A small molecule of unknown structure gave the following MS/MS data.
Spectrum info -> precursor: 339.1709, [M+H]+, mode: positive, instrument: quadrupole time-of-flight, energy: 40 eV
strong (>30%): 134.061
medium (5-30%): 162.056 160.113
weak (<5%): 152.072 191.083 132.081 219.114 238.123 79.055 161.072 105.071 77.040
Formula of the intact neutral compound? C20H22N2O3. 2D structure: O=C(c1cc2c(cn1)OCCC2)N1CCCOC(c2ccccc2)C1.
